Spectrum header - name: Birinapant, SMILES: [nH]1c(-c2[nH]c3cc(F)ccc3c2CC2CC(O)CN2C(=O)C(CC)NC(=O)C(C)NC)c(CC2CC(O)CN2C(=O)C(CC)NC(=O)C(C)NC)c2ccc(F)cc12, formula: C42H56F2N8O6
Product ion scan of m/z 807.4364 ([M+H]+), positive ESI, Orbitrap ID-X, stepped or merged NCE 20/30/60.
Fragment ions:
86.060 (100, C4H8NO+), 58.065 (90, C3H8N+), 467.226 (37, C26H29F2N4O2+), 68.049 (27, C4H6N+), 382.173 (19, C22H22F2N3O+), 297.120 (19, C18H15F2N2+), 143.118 (17, C7H15N2O+), 637.330 (14, C37H42FN6O3+), 148.055 (11, C9H7FN+), 171.113 (9, C8H15N2O2+), 80.049 (8, C5H6N+), 100.075 (7, C5H10NO+), 295.104 (6), 235.124 (6, C13H16FN2O+), 552.276 (5), 82.065 (5, C5H8N+)
